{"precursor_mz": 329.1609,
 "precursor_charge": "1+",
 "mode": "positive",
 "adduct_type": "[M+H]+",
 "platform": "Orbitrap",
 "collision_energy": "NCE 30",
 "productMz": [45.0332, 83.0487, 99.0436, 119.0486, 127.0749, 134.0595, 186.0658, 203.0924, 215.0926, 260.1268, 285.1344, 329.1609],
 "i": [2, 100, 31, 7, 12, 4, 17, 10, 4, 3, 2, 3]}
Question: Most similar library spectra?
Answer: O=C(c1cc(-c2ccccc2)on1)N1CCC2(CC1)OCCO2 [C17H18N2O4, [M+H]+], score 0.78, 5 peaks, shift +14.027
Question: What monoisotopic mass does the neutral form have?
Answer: 328.1535
Question: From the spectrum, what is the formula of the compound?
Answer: C17H20N4O3
Question: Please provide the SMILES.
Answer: O=C(c1cccc(Cn2cncn2)c1)N1CCC2(CC1)OCCO2
Question: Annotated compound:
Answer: 8-{3-[(1H-1,2,4-TRIAZOL-1-YL)METHYL]BENZOYL}-1,4-DIOXA-8-AZASPIRO[4.5]DECANE
